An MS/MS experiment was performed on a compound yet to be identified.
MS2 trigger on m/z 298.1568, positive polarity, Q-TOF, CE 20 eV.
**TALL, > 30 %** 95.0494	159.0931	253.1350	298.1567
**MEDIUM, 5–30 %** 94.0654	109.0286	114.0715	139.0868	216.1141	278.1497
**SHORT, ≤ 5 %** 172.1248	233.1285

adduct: [M+H]+
neutral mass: 297.1489
precursor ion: C14H21FN3O3+
neutral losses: CH3NO (formamide (or NH3 + CO)) to 253.1350
formula: C14H20FN3O3
groups: amide, tertiary amine, pyrrolidine, furan
smiles: Cc1ccc(C(=O)N(C)CC2CC(F)CN2CC(N)=O)o1
